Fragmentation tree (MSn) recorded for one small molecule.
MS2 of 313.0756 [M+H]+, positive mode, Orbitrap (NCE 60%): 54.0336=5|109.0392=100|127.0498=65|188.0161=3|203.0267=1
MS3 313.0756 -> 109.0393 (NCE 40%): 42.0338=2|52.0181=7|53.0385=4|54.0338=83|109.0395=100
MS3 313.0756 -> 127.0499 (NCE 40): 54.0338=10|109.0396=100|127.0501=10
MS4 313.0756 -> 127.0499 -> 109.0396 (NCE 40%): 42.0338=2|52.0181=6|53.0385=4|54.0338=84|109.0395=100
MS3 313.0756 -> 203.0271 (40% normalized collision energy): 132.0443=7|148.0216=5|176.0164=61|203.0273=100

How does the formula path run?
C15H13N4O2S+ -(C10H8N2OS)-> C5H5N2O+
C15H13N4O2S+ -(C5H6N2O)-> C10H7N2OS+
Question: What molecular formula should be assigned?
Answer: C15H12N4O2S
Question: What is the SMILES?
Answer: C1Oc2ccccc2-c2nc(NC(=O)c3ccn(C)n3)sc21
